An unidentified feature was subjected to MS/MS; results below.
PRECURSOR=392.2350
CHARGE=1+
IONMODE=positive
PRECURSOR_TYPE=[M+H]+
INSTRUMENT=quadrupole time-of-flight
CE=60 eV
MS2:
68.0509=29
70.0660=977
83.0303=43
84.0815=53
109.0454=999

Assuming [M+H]+, what neutral mass results? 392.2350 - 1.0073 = 391.2277 Da.
Accurate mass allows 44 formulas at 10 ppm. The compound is C21H30FN3O3 (+1.5 ppm, 8 rings plus double bonds).
Peak-by-peak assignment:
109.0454 C7H6F+, loss of C14H25N3O3; fluorobenzyl
84.0815 C5H10N+, loss of C16H21FN2O3; tetrahydropyridinium (piperidine type)
70.0660 C4H8N+, loss of C17H23FN2O3; pyrrolinium (proline/pyrrolidine immonium)
The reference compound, CC(C)NC(=O)N1CCCC1C(=O)N1CCC(OCc2ccc(F)cc2)CC1, has the formula C21H30FN3O3.
